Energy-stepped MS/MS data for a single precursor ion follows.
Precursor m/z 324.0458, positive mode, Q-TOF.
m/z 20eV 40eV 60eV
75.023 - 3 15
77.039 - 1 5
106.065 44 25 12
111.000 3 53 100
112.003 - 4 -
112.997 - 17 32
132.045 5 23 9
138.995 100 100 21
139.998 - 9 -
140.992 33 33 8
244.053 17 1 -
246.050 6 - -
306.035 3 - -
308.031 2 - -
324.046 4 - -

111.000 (C6H4Cl+) becomes the base peak at high energy, while 138.995 (C7H4ClO+) holds that role at low energy.
adduct: [M+H]+
formula: C15H14ClNO3S
smiles: CS(=O)(=O)Cc1ccccc1NC(=O)c1cccc(Cl)c1
name: 3-chloro-N-[2-(methanesulfonylmethyl)phenyl]benzamide
